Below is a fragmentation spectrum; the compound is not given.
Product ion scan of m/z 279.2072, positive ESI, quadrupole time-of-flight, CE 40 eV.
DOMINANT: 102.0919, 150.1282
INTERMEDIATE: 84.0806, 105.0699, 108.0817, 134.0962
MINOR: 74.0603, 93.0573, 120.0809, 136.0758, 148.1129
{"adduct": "[M+H]+", "neutral_mass": "278.1994", "formula": "C16H26N2O2", "rdbe": "5", "groups": "amide, alcohol, secondary amine, benzene ring", "smiles": "CCC(CO)NCC(=O)Nc1c(C)cccc1C(C)C", "name": "2-[(1-hydroxybutan-2-yl)amino]-N-[2-methyl-6-(propan-2-yl)phenyl]acetamide"}
